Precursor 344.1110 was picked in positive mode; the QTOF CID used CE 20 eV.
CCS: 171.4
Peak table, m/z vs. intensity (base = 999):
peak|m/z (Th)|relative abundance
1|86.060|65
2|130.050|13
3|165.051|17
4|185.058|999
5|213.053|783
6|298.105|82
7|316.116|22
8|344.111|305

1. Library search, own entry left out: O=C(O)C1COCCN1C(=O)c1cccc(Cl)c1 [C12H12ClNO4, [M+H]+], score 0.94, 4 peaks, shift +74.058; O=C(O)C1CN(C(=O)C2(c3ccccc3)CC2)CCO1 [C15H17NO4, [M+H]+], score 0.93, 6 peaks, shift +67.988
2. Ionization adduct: [M+H]+
3. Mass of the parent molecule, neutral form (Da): 343.1031
4. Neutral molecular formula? C16H16F3NO4
5. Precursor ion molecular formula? C16H17F3NO4+
6. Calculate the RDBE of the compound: 8
7. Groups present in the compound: carboxylic acid, amide, benzene ring, morpholine, trifluoromethyl
8. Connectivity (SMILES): c1c(C(F)(F)F)cccc1C1(C(=O)N2CCOC(C(=O)O)C2)CC1
9. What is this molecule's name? 4-{1-[3-(trifluoromethyl)phenyl]cyclopropanecarbonyl}morpholine-2-carboxylic acid
